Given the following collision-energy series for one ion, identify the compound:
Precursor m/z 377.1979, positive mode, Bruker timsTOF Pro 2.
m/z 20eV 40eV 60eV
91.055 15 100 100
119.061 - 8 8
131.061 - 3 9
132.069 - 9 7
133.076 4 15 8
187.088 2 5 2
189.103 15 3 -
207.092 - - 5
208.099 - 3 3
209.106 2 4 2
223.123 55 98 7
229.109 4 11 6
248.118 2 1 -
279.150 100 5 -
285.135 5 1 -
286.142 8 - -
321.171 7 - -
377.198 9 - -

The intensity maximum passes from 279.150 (C18H19N2O+) at low energy to 91.055 (C7H7+) at high energy.
Q: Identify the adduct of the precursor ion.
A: [M+H]+
Q: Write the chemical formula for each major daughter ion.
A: 279.150 C18H19N2O+; 229.109 C12H13N4O+; 223.123 C15H15N2+; 189.103 C11H13N2O+; 91.055 C7H7+
Q: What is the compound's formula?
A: C22H24N4O2
Q: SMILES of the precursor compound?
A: CCc1nc(CN2CC(C)C(=O)N(Cc3ccccc3)c3ccccc32)no1
